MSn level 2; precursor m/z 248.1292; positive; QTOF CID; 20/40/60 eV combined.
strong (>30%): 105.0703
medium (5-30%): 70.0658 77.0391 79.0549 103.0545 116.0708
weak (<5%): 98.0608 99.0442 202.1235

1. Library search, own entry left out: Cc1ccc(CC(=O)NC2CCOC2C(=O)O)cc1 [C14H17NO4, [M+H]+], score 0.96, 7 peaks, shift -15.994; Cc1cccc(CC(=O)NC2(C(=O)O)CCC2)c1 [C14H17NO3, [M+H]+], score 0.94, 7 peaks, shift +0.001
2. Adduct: [M+H]+
3. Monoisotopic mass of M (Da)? 247.1208
4. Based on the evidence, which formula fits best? C14H17NO3
5. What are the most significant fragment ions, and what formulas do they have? 116.0708 C5H10NO2+; 105.0703 C8H9+; 70.0658 C4H8N+
6. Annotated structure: Cc1ccc(CC(=O)NC2(C(=O)O)CCC2)cc1
7. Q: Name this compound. 1-[2-(4-methylphenyl)acetamido]cyclobutane-1-carboxylic acid
